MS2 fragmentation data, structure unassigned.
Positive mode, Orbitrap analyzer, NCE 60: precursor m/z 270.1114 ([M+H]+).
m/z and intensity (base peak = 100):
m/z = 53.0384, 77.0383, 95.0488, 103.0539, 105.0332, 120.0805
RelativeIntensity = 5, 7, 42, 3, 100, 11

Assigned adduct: [M+H]+. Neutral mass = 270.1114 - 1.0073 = 269.1041 Da.
Formula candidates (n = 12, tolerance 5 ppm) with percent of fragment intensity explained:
C10H16N5O2P -0.1 ppm, 100%
C11H16ClN5O -0.8 ppm, 100%
C11H24ClNS2 +0.9 ppm, 59%
C9H12FN7O2 +1.8 ppm, 100%
C16H15NO3 -4.0 ppm, 100%
Candidate C16H15NO3 preferred (-4.0 ppm, RDBE 10); candidates such as C10H16N5O2P achieve the same coverage only with more heteroatom kinds.
Main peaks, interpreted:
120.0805 C8H10N+, loss of C8H6O3; phenylalanine immonium
105.0332 C7H5O+, loss of C9H11NO2; benzoyl
103.0539 C8H7+, loss of C8H9NO3
77.0383 C6H5+, loss of C10H11NO3; phenyl
Substructures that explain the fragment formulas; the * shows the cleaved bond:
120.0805 *NC(*)Cc1ccccc1
105.0332 *C(=O)c1ccccc1
103.0539 *C(*)Cc1ccccc1
Matched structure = N-Benzoyl-l-phenylalanine, C16H15NO3, O=C(NC(Cc1ccccc1)C(=O)O)c1ccccc1
Natural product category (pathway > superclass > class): Amino acids and Peptides; Small peptides; Dipeptides
Literature-reported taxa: Penicillium brevicompactum
